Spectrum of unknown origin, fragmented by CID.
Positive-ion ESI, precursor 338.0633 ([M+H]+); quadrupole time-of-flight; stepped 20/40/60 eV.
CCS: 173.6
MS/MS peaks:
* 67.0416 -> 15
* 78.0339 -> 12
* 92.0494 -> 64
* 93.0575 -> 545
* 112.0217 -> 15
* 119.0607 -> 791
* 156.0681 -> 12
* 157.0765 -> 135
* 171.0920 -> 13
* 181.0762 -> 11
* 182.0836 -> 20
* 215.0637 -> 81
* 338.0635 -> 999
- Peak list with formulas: 119.0607 C7H7N2+, 93.0575 C6H7N+, 92.0494 C6H6N+
- m/z 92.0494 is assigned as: C6H6N+
- Formula: C14H15N3O3S2
- Groups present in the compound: amide, aniline nitrogen, sulfonamide, pyridine, thiophene
- Candidate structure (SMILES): CC(=O)NCc1ccc(S(=O)(=O)N2CCc3cnccc32)s1
